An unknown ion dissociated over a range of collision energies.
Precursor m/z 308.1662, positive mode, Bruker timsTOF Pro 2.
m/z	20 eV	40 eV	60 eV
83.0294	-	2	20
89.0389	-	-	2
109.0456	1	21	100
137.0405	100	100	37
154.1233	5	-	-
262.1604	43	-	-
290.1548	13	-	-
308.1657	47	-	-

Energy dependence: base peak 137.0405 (C8H6FO+) at low CE -> 109.0456 (C7H6F+) at high CE.
Selected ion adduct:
[M+H]+
Which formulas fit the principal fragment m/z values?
290.1548 C17H21FNO2+; 262.1604 C16H21FNO+; 137.0405 C8H6FO+; 109.0456 C7H6F+
Best-fit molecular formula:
C17H22FNO3
Any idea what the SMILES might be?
Cc1cc(C(=O)N2CCCC(C(C)(C)C(=O)O)C2)ccc1F
